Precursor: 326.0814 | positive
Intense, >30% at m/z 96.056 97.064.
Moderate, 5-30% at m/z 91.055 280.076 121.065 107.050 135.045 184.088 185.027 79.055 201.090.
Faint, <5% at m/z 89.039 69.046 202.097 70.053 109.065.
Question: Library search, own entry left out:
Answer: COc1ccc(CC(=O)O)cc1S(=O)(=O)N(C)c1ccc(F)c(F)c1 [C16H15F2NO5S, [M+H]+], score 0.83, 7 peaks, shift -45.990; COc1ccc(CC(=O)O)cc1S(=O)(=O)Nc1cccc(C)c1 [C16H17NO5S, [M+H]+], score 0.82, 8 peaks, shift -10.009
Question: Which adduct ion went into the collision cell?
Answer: [M+H]+
Question: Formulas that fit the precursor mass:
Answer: C10H16FN3O6S (-0.8 ppm), C13H15N3O5S (+2.7 ppm), C11H12FN7O2S (-4.9 ppm), C18H15NO3S (-9.7 ppm); 75 CHNOPSFCl formulas within 10 ppm
Question: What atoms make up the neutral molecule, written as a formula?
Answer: C13H15N3O5S
Question: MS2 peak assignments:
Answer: 280.076 C12H14N3O3S+, 96.056 C4H6N3+, 91.055 C7H7+
Question: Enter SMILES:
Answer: COc1ccc(CC(=O)O)cc1S(=O)(=O)Nc1cnn(C)c1
Question: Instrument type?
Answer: Bruker timsTOF Pro 2
Question: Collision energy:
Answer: 40 eV
Question: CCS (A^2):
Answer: 167.8
